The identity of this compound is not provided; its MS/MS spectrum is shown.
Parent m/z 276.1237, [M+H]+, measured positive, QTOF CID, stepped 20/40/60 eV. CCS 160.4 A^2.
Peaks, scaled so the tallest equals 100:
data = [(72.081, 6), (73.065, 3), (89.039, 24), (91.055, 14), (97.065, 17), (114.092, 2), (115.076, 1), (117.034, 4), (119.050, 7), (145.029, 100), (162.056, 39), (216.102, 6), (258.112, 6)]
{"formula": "C15H17NO4", "smiles": "CCC(C)(CC(=O)O)NC(=O)c1coc2ccccc12"}
